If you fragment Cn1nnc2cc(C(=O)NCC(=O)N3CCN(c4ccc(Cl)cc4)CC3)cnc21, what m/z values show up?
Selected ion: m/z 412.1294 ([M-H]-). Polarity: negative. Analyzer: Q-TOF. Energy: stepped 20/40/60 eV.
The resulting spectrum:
strong (>30%): 412.1298 173.0231 118.0178
medium (5-30%): 216.0523 90.0228 188.0460 195.0696 278.0683
Ion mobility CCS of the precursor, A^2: 201.9
